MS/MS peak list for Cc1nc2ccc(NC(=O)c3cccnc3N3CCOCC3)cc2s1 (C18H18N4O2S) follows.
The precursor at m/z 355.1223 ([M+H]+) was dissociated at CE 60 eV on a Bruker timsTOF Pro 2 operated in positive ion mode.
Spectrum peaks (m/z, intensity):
78.0344 = 0.327 C5H4N+ / 91.0549 = 0.192 / 92.0501 = 0.668 / 104.0498 = 0.146 C7H6N+ / 106.0293 = 0.172 C6H4NO+ / 106.0659 = 0.133 / 116.0500 = 0.228 C8H6N+ / 117.0549 = 0.396 / 118.0575 = 0.418 / 119.0609 = 0.241 C7H7N2+ / 133.0402 = 0.173 C7H5N2O+ / 133.0765 = 0.769 C8H9N2+ / 145.0765 = 0.548 C9H9N2+ / 150.0014 = 0.195 / 161.0714 = 1.000 C9H9N2O+ / 191.0279 = 0.426 C9H7N2OS+
CCS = 188.8
